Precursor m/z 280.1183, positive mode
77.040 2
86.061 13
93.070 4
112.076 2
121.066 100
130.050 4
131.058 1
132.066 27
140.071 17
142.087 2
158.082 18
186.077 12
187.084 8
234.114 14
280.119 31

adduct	[M+H]+
formula	C14H17NO5
neutral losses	CH2O2 (formic acid (or H2O + CO)) to 234.114
smiles	c1cccc(OC(C)C(=O)N2CCOC(C(=O)O)C2)c1
instrument	Bruker timsTOF Pro 2
collision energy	20 eV
